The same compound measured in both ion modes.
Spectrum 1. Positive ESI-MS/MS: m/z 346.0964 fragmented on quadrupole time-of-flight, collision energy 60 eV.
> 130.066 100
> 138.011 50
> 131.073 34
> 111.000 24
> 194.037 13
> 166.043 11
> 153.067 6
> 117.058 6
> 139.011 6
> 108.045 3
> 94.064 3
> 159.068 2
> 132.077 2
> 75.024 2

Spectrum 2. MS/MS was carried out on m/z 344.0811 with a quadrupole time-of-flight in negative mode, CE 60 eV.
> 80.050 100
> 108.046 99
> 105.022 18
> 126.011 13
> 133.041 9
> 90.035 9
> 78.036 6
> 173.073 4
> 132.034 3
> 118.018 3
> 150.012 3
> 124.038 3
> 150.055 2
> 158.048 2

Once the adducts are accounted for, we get 345.0891 from 346.0964 as [M+H]+; 345.0884 from 344.0811 as [M-H]-.
Q: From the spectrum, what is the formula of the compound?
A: C17H16ClN3O3
Q: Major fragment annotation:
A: from the [M+H]+ precursor, 194.037 C10H9ClNO+, 166.043 C9H9ClN+, 138.011 C7H5ClN+, 130.066 C9H8N+, 111.000 C6H4Cl+
Q: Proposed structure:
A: Cn1ccc(C(=O)NC2CC(=O)N(c3ccccc3Cl)C2)cc1=O
